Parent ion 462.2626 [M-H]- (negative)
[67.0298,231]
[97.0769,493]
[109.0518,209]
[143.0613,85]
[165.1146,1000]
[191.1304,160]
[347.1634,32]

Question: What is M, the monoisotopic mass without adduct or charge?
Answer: 463.2696
Question: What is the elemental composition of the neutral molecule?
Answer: C25H33N7O2
Question: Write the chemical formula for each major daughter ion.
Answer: 347.1634 C19H19N6O-; 191.1304 C10H15N4-; 165.1146 C8H13N4-; 143.0613 C9H7N2-; 67.0298 C3H3N2-
Question: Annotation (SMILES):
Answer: c1cc(CNC(=O)c2cnc(NCCCC)nc2NC2CCC(O)CC2)ccc1-n1ccnc1
Question: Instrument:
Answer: Orbitrap ID-X
Question: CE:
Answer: 60% (normalized)
